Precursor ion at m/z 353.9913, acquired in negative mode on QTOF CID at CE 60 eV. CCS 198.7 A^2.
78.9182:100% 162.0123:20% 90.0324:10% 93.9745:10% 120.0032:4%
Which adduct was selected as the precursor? [M-H]-. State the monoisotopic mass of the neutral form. 354.9990. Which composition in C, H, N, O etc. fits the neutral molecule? C13H14BrN3O2S. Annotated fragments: 162.0123 C7H4N3S-; 78.9182 Br-. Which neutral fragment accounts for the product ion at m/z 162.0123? C6H9BrO2. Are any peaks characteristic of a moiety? 78.9182 = bromide. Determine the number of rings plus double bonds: 8. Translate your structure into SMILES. O=C(Nc1cc(-c2ccc(Br)s2)n[nH]1)C1CCOCC1.
